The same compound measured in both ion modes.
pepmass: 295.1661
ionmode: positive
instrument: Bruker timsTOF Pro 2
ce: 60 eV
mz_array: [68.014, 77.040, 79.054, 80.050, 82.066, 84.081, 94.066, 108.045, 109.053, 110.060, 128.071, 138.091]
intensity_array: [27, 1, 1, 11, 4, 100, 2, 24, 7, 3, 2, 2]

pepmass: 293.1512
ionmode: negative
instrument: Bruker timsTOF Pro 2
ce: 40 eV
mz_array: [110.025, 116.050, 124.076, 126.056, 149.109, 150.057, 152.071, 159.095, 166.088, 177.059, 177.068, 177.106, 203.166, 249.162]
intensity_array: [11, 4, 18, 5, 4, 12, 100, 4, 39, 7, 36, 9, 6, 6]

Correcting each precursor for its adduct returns 294.1588 from 295.1661 as [M+H]+; 294.1585 from 293.1512 as [M-H]-.
{"formula": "C15H22N2O4", "fragments": "from the [M-H]- precursor, 177.068 C9H9N2O2-, 166.088 C9H12NO2-, 152.071 C8H10NO2-, 150.057 C8H8NO2-, 124.076 C7H10NO-", "smiles": "CCC(CC)c1cc(C(=O)N2CCCCC2C(=O)O)on1"}
